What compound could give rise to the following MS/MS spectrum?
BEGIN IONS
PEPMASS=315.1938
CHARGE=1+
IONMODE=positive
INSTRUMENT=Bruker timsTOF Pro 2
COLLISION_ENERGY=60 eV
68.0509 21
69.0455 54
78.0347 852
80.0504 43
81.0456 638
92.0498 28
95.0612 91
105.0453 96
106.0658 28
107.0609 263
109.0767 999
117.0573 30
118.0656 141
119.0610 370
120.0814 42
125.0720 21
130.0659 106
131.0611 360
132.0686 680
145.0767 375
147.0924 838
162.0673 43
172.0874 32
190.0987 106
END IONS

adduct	[M+H]+
neutral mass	314.1855
precursor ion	C16H23N6O+
fragments	147.0924 C9H11N2+, 145.0767 C9H9N2+, 132.0686 C8H8N2+, 131.0611 C8H7N2+, 119.0610 C7H7N2+, 109.0767 C6H9N2+, 81.0456 C4H5N2+, 78.0347 C5H4N+
formula	C16H22N6O
rdbe	9
groups	aniline nitrogen; urea; pyridine; pyrrolidine; pyrazole
smiles	O=C(NCCCn1cccn1)NC1CCN(c2ccccn2)C1
